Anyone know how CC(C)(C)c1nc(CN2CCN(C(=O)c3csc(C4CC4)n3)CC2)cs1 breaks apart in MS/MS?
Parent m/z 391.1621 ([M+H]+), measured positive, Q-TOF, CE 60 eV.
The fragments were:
INTENSE, >30%:
98.006 [C4H4NS+]
MODERATE, 5-30%:
154.069 [C8H12NS+] 152.017 [C7H6NOS+] 112.022 [C5H6NS+] 70.995
FAINT, <5%:
249.015 195.058 [C9H11N2OS+] 151.033 [C7H7N2S+] 124.022 [C6H6NS+] 97.011
CCS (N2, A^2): 202.1
